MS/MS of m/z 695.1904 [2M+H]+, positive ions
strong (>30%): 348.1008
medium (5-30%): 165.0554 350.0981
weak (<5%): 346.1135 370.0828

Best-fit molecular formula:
C18H18ClNO4
What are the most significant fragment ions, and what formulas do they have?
165.0554 C9H9O3+
Structure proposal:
c1cc(C)c(Cl)cc1C(=O)N(C)Cc1ccc(OCC(=O)O)cc1
Any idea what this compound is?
2-(4-{[1-(3-chloro-4-methylphenyl)-N-methylformamido]methyl}phenoxy)acetic acid
Instrument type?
Bruker timsTOF Pro 2
Energy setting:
20 eV
CCS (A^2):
243.2
